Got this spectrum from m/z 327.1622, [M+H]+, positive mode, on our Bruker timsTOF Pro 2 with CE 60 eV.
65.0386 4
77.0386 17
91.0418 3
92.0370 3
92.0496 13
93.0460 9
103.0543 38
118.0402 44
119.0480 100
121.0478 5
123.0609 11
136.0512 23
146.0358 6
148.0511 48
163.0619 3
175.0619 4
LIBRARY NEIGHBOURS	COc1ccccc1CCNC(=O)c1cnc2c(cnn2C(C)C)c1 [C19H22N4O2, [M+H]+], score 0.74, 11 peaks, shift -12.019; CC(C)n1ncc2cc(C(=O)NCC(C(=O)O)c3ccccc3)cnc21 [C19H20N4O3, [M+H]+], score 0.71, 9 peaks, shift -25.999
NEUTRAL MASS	326.1543
FORMULA	C18H19FN4O
DIAGNOSTIC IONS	77.0386 = phenyl
SMILES	CC(C)n1ncc2cc(C(=O)NCCc3ccc(F)cc3)cnc21
